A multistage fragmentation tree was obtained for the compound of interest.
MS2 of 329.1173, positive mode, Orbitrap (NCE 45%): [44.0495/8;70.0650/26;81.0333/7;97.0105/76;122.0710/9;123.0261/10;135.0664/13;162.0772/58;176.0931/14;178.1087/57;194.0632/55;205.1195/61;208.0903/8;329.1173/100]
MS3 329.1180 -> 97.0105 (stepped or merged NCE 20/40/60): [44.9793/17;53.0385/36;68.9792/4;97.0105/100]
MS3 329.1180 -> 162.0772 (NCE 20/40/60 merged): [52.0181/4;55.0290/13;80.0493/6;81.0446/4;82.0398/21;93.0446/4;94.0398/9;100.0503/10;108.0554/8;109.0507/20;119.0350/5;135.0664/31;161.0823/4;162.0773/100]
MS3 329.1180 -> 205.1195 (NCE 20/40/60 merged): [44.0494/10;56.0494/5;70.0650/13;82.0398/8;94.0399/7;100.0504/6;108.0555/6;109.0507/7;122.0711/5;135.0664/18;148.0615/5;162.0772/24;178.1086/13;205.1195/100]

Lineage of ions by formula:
C15H17N6OS+ -(C10H12N6O)-> C5H5S+
C15H17N6OS+ -(C8H9NOS)-> C7H8N5+
C15H17N6OS+ -(C6H4OS)-> C9H13N6+
adduct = [M+H]+
formula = C15H16N6OS
smiles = O=C(Cc1cccs1)N1CCN(c2cnn3cnnc3c2)CC1
name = 2-(THIOPHEN-2-YL)-1-(4-{[1,2,4]TRIAZOLO[4,3-B]PYRIDAZIN-7-YL}PIPERAZIN-1-YL)ETHAN-1-ONE
